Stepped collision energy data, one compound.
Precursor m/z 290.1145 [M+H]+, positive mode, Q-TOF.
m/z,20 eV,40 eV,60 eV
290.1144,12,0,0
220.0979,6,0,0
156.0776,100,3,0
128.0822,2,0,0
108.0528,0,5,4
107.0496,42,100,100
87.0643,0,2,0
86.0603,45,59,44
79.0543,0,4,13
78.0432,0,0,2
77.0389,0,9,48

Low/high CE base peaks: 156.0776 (C6H10N3O2+) / 107.0496 (C7H7O+).
1. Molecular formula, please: C14H15N3O4
2. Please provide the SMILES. O=C(Cc1cccc(O)c1)N1CCOCC1c1ncon1
3. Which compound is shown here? 2-(3-hydroxyphenyl)-1-[3-(1,2,4-oxadiazol-3-yl)morpholin-4-yl]ethan-1-one
